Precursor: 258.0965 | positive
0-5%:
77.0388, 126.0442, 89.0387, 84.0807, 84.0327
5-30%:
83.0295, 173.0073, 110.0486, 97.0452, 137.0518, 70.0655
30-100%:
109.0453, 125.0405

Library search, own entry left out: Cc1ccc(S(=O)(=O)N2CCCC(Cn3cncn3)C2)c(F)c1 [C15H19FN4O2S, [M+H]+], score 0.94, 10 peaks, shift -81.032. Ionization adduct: [M+H-H2O]+. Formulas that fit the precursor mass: C12H18FNO3S (+2.3 ppm), C7H13F4N5O2 (-2.7 ppm), C7H14ClN9O (-4.3 ppm), C12H21NO2S2 (-5.8 ppm); 22 CHNOPSFCl formulas within 10 ppm. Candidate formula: C12H18FNO3S. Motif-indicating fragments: 109.0453 = fluorobenzyl, 77.0388 = phenyl. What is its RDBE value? 4. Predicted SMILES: CCCC(O)CNS(=O)(=O)c1ccc(C)cc1F. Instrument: Bruker timsTOF Pro 2. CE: 40 eV. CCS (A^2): 148.8.
